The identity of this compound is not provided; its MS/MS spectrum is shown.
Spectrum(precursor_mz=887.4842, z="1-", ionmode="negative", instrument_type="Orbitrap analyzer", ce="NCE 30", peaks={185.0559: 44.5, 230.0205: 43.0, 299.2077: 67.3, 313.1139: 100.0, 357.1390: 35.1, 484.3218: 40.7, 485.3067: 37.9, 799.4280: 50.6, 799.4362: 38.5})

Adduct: [M-H]-
Formula: C38H68N10O14
Smiles: CC(=O)NC(CC(C)C)C(=O)NC(CCCCN)C(=O)NC(CCCCN)C(=O)NC(C(=O)NC(CCC(=O)O)C(=O)NC(C(=O)NC(CCC(N)=O)C(=O)O)C(C)O)C(C)O
